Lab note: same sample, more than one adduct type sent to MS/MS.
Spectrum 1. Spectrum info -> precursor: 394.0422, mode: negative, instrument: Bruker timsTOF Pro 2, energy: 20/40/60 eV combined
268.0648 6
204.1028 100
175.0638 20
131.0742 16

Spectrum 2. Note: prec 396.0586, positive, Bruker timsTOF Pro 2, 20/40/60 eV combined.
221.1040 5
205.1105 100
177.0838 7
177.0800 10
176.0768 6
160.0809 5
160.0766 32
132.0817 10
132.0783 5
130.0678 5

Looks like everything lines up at 395.0495 from 394.0422 as [M-H]-; 395.0513 from 396.0586 as [M+H]+ neutral.
- Identify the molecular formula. C17H17NO6S2
- Give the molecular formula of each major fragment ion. from the [M-H]- precursor, 268.0648 C12H14NO4S-, 204.1028 C12H14NO2-, 131.0742 C9H9N-
- Write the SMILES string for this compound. CCOC(=O)c1ccc2c(c1)CCCN2S(=O)(=O)c1cc(C(=O)O)cs1
